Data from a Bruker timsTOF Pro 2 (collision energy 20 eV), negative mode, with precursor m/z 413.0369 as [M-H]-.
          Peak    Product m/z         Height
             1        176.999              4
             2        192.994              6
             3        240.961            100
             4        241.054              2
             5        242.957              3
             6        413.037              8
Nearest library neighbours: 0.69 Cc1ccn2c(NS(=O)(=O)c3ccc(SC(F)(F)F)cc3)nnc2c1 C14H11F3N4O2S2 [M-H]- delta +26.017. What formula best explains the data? C16H13F3N4O2S2. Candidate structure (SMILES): O=S(=O)(Nc1cn(Cc2ccccc2)nn1)c1ccc(SC(F)(F)F)cc1.
